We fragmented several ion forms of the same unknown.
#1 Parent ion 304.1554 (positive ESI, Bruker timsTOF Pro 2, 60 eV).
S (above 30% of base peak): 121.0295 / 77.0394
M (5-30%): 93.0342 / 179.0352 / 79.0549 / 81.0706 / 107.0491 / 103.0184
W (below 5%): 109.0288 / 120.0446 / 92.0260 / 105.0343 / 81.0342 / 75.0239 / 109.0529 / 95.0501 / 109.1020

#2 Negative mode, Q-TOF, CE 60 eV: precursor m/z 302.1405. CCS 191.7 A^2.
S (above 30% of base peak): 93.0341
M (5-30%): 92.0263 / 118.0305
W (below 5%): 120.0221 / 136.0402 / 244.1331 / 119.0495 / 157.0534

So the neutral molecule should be 303.1481 from 304.1554 as [M+H]+; 303.1478 from 302.1405 as [M-H]-.
1. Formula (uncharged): C17H21NO4
2. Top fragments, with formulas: from the [M+H]+ precursor, 179.0352 C9H7O4+; 121.0295 C7H5O2+; 93.0342 C6H5O+; 79.0549 C6H7+; 77.0394 C6H5+
3. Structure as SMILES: O=C(O)COc1ccc(C(=O)NC2CCC=CCCC2)cc1
